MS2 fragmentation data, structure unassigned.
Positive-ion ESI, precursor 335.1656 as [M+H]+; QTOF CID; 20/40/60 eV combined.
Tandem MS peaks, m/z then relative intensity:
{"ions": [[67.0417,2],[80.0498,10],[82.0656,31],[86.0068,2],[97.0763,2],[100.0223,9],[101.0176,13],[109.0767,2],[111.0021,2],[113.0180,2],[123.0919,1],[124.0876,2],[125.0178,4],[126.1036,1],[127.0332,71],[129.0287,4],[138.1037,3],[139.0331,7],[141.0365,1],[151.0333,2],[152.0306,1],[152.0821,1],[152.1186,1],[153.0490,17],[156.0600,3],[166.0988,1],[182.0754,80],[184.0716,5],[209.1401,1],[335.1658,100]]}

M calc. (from [M+H]+): 335.1656 - 1.0073 = 334.1583 Da
A 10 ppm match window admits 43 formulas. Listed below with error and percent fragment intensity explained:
C12H23FN6O2S -1.2 ppm, 100%
C15H22N6OS +2.2 ppm, 97%
C13H27N4O2PS -2.7 ppm, 97%
C14H27ClN4OS -3.3 ppm, 96%
C12H26N6OS2 -7.9 ppm, 98%
Explained-intensity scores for C15H22N6OS and C12H23FN6O2S are indistinguishable; the molecular formula is C15H22N6OS (+2.2 ppm, RDBE 8).
Observed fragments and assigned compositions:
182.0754 C8H12N3S+, loss of C7H11N3O
153.0490 C7H9N2S+, loss of C8H14N4O
127.0332 C5H7N2S+, loss of C10H16N4O
101.0176 C3H5N2S+, loss of C12H18N4O
82.0656 C5H8N+, loss of C10H15N5OS
The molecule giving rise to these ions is Cc1nn(C)c(C)c1NC(=O)CN1CCN(c2nccs2)CC1 (C15H22N6OS).
